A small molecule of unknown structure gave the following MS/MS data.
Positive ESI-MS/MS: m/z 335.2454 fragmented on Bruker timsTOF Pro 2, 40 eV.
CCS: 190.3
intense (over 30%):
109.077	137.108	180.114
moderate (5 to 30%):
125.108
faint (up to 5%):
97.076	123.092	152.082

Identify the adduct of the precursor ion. [M+H]+. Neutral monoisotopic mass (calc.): 334.2369. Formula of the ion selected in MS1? C18H31N4O2+. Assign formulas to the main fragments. 180.114 C9H14N3O+; 137.108 C8H13N2+; 109.077 C6H9N2+. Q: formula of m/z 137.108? C8H13N2+. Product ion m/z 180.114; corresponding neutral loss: C9H17NO. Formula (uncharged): C18H30N4O2. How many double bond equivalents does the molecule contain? 6. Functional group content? urea; pyrazole. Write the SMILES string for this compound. CCOC1CC(NC(=O)NCc2c(C)nn(CC)c2C)C12CCC2. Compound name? 3-{3-ethoxyspiro[3.3]heptan-1-yl}-1-[(1-ethyl-3,5-dimethyl-1H-pyrazol-4-yl)methyl]urea.
